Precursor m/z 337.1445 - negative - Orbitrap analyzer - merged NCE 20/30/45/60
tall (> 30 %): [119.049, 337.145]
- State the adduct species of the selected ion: [M-H]-
- Neutral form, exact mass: 338.1518
- Top-ranked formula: C21H22O4
- What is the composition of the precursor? C21H21O4-
- Molecule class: Linear 1,3-diarylpropanoids
- Natural-product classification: Shikimates and Phenylpropanoids > Flavonoids > Chalcones
- What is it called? 4-Hydroxyderricin
- Canonical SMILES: COc1ccc(C(=O)C=Cc2ccc(O)cc2)c(O)c1CC=C(C)C
